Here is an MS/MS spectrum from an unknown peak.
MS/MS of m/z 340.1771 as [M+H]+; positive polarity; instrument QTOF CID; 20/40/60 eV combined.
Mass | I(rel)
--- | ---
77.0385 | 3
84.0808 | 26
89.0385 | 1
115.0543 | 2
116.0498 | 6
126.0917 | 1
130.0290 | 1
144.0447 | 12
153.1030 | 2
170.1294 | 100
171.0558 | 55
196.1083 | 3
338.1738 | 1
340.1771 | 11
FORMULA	C18H21N5O2
SMILES	C1CCN(C(=O)c2c[nH]nc2-c2ccccc2)CC1N1CCNC1=O
